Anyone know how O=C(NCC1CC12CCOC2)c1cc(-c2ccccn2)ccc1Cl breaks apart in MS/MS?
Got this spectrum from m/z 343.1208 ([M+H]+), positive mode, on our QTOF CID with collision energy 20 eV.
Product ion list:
MZ 110.097 relInt 0.20 ion C7H12N+ | MZ 216.021 relInt 1.00 ion C12H7ClNO+ | MZ 233.048 relInt 0.33 ion C12H10ClN2O+ | MZ 325.110 relInt 0.21 ion C19H18ClN2O+ |
MZ 343.121 relInt 0.53 ion C19H20ClN2O2+
